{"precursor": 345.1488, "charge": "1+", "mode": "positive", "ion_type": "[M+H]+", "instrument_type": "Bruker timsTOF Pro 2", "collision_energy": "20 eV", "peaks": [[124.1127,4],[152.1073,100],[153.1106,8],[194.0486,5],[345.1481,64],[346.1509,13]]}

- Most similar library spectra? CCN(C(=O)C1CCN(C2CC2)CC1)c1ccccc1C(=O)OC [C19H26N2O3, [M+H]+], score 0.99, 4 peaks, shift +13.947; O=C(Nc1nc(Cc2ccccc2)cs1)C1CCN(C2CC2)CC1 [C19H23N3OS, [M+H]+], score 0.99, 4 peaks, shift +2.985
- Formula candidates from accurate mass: C17H26Cl2N2O (-2.0 ppm), C18H21ClN4O (+3.3 ppm), C15H27ClF2O2S (+7.8 ppm), C12H20N6O6 (-8.5 ppm), C11H17F5N6O (+9.1 ppm); 71 CHNOPSFCl formulas within 10 ppm
- Best-fit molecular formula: C18H21ClN4O
- Assign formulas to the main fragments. 194.0486 C9H9ClN3+; 152.1073 C9H14NO+; 124.1127 C8H14N+
- To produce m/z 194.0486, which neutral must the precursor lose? C9H13NO
- Functional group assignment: amide; tertiary amine; benzene ring; piperidine; pyrazole; aryl chloride
- What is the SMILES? O=C(Nc1cccc(Cl)c1-n1cccn1)C1CCN(C2CC2)CC1
